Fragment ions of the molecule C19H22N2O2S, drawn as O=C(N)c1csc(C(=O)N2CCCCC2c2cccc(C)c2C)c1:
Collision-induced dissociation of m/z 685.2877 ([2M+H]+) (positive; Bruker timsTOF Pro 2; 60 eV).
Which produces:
mz,intensity,formula
153.9965,100,C6H4NO2S+
173.1333,96,C13H17+
119.0864,12,C9H11+
237.0697,8,
171.0235,5,
183.0230,4,
145.1020,3,C11H13+
158.1097,3,C12H14+
131.0863,2,C10H11+
Collision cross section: 247.8
